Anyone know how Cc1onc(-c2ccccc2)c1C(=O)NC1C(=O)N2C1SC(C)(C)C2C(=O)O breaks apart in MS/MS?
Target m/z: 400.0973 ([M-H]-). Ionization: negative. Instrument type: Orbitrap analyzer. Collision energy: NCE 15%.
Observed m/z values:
356.107, 6 C18H18N3O3S- / 259.054, 100 C13H11N2O2S-
